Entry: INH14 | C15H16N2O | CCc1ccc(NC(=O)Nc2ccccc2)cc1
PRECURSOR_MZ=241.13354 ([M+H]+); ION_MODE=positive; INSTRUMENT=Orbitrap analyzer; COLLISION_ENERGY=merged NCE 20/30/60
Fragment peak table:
m/z, intensità [%]
77.03830, 6
92.04918, 3
93.05701, 18
93.06949, 3
94.06474, 100
95.04883, 24
105.04445, 5
120.08051, 4
122.09609, 44
241.13367, 56
